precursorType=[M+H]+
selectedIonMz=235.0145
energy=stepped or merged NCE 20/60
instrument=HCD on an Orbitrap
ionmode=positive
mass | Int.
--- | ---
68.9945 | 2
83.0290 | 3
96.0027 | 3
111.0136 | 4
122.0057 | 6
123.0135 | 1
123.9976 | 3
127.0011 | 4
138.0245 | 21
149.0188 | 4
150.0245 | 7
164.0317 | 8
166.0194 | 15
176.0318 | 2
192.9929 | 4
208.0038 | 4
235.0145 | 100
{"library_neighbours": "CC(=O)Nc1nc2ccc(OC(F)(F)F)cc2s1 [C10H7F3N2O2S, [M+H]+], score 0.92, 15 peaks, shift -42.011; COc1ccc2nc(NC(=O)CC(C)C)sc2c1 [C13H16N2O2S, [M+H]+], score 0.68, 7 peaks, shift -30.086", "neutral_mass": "234.0075", "candidate_formulas": "C6H8ClN4O2P (-0.5 ppm), C8H5F3N2OS (-1.0 ppm), C5H4ClFN6O2 (+1.7 ppm), C10H9ClF2S (-4.0 ppm), C6H12Cl2O5 (+4.5 ppm); 13 CHNOPSFCl formulas within 5 ppm", "formula": "C8H5F3N2OS", "precursor_ion": "C8H6F3N2OS+", "fragments": "166.0194 C7H6N2OS+; 150.0245 C7H6N2S+; 138.0245 C6H6N2S+; 122.0057 C6H4NS+", "class": "Organoheterocyclic compounds / Benzothiazoles", "smiles": "Nc1nc2ccc(OC(F)(F)F)cc2s1", "name": "riluzole"}
